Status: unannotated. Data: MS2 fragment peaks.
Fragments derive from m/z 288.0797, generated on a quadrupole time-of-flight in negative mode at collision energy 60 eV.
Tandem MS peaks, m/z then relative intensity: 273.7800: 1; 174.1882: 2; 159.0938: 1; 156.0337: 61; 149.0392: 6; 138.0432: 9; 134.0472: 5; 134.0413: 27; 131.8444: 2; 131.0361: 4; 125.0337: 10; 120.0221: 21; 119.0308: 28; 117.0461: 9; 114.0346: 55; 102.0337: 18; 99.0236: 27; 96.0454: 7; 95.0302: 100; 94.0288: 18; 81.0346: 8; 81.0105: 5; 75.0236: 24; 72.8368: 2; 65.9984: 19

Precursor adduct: [M-H]-
What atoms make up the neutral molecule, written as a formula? C14H12FN3O3
Substructure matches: amide; lactam; benzene ring; aryl fluoride
In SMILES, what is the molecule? O=C1CCC(C(=O)Nc2cc(-c3ccccc3F)no2)N1
